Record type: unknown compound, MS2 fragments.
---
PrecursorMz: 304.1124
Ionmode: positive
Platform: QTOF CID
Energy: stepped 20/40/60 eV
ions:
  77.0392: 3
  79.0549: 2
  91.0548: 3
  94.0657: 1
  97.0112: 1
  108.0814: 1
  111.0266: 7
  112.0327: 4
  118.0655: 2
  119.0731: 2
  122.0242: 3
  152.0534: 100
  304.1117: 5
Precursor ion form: [M+H]+
Proposed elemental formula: C15H17N3O2S
SMILES: CN(Cc1nc2c(s1)CCCC2)C(=O)c1ccc[nH]c1=O
Q: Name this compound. 2-hydroxy-N-methyl-N-[(4,5,6,7-tetrahydro-1,3-benzothiazol-2-yl)methyl]pyridine-3-carboxamide
